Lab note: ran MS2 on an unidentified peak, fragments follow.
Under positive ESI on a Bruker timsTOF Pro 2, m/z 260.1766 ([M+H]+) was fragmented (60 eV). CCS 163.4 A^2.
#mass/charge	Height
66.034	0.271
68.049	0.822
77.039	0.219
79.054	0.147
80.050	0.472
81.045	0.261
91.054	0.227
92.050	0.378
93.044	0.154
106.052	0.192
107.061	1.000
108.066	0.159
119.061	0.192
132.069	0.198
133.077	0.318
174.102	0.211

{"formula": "C15H21N3O", "groups": "methoxy; aniline nitrogen; pyrrolidine; pyrimidine", "smiles": "COCc1nc(C)cc(N2CC3CC=CCC3C2)n1"}
